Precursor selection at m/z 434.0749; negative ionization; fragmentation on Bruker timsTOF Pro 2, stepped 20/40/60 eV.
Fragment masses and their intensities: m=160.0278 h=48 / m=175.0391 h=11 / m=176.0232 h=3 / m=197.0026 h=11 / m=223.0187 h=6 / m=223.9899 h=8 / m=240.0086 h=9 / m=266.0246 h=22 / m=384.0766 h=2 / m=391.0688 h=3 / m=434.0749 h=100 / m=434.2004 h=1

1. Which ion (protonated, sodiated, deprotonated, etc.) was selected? [M-H]-
2. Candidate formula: C18H15F2N5O4S
3. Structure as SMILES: CC(NS(=O)(=O)c1ccc2[nH]c(=O)[nH]c(=O)c2c1)c1nc2ccccc2n1C(F)F
4. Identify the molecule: N-{1-[1-(difluoromethyl)-1H-1,3-benzodiazol-2-yl]ethyl}-2,4-dioxo-1,2,3,4-tetrahydroquinazoline-6-sulfonamide
